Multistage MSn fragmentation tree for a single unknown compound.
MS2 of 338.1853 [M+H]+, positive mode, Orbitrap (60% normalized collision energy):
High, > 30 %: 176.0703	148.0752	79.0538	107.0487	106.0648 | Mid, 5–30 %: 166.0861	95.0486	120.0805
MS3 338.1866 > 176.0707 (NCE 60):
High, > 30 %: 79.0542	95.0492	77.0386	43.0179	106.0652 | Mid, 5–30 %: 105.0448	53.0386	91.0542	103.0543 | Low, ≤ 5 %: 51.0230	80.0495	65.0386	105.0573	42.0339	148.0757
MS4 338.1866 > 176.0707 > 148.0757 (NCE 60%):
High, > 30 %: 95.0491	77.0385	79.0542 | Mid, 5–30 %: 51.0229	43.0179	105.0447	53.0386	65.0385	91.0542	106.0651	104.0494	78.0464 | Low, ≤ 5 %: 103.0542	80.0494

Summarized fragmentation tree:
C20H24N3O2+ -(C10H14N2)-> C10H10NO2+ -(CO)-> C9H10NO+
formula: C20H23N3O2
smiles: CC(=O)Nc1cc(C(=O)N2CCN(c3ccccc3)CC2)ccc1C
